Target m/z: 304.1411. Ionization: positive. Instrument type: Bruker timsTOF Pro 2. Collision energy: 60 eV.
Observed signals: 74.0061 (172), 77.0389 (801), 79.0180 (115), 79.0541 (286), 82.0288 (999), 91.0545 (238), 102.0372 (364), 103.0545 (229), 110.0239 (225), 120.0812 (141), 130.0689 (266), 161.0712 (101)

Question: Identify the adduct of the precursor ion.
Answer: [M+H]+
Question: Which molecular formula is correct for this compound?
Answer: C14H17N5O3
Question: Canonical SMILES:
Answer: Cc1cc(C(=O)N2CCCC(c3cc(C(N)=O)[nH]n3)C2)on1
